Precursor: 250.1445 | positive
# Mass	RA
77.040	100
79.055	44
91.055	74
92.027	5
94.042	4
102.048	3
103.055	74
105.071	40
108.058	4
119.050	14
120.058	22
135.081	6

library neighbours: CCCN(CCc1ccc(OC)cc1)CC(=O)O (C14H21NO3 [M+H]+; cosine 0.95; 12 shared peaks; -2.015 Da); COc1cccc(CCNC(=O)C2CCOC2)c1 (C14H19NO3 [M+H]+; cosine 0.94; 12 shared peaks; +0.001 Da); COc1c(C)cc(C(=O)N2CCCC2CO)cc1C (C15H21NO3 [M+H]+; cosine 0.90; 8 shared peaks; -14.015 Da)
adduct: [M+H]+
neutral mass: 249.1365
formula: C14H19NO3
precursor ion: C14H20NO3+
fragments: 135.081 C9H11O+, 120.058 C8H8O+, 119.050 C8H7O+, 105.071 C8H9+, 103.055 C8H7+, 91.055 C7H7+, 79.055 C6H7+, 77.040 C6H5+
smiles: COc1ccc(CCN2CCCC2C(=O)O)cc1
instrument: Bruker timsTOF Pro 2
collision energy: 60 eV
ccs: 155.9
